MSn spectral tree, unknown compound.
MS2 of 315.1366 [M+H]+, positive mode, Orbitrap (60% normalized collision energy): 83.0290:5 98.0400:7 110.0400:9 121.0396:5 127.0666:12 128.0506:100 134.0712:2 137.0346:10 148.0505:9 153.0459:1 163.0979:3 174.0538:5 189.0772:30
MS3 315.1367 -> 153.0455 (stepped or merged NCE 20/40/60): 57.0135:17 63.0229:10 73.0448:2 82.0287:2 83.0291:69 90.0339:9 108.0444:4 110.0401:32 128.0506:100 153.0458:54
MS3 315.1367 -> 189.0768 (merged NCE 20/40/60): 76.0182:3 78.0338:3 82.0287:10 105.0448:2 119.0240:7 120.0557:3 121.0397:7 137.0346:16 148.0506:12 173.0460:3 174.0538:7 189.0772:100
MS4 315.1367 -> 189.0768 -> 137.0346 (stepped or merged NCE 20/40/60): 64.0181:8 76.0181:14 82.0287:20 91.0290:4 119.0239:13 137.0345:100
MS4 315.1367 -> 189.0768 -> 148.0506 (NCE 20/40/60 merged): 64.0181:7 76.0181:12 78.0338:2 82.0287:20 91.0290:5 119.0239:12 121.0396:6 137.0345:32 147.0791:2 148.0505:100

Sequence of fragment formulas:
C15H16FN6O+ -(C8H10N4)-> C7H6FN2O+
C15H16FN6O+ -(C6H7FN2)-> C9H9N4O+ -(C2H3N)-> C7H6N3O+
1. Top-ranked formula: C15H15FN6O
2. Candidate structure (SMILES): Cc1nn(C)c2ncc(NC(=O)NCc3ncccc3F)cc12
